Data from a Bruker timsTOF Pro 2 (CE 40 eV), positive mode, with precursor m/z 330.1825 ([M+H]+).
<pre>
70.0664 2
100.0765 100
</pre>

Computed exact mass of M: 329.1739
Suggest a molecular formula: C18H23N3O3
Which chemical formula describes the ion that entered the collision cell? C18H24N3O3+
What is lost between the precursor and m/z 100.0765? C13H14N2O2
Output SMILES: CC(C)(CN1CCOCC1)c1nc(-c2ccc3c(c2)CCO3)no1
